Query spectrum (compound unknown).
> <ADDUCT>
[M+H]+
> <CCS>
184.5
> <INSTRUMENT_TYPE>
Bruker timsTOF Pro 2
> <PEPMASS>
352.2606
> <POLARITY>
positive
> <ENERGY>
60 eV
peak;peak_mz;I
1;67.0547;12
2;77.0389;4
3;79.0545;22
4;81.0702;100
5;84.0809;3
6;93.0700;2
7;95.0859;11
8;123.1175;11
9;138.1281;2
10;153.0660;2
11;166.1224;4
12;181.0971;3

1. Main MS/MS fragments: 166.1224 C10H16NO+; 123.1175 C9H15+; 95.0859 C7H11+; 84.0809 C5H10N+; 81.0702 C6H9+; 79.0545 C6H7+; 77.0389 C6H5+; 67.0547 C5H7+
2. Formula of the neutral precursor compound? C19H33N3O3
3. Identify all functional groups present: amide; methoxy; urea; piperidine; pyrrolidine
4. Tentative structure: COCCC(=O)N1CCC(NC(=O)N2C(C)CC3CCCCC32)CC1
